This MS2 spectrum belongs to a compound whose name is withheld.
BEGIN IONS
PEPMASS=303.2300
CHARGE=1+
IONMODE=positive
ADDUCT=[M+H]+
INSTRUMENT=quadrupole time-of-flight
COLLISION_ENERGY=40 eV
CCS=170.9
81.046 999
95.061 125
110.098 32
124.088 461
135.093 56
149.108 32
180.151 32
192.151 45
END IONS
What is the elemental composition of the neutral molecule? C16H26N6. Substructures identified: tertiary amine, piperidine, imidazole, pyrazole. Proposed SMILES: CN(Cc1ncc[nH]1)CC1CCCN(C)C1c1cnn(C)c1.
